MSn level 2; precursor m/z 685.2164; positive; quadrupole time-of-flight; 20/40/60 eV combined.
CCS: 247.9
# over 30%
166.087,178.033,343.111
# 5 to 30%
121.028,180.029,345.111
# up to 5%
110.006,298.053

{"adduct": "[2M+H]+", "formula": "C18H18N2O3S", "fragments": "343.111 C18H19N2O3S+, 178.033 C9H8NOS+, 166.087 C9H12NO2+, 121.028 C7H5O2+", "smiles": "Cc1oc(-c2ccsc2)nc1COc1ccc(C(=O)N(C)C)cc1", "name": "N,N-dimethyl-4-{[5-methyl-2-(thiophen-3-yl)-1,3-oxazol-4-yl]methoxy}benzamide"}
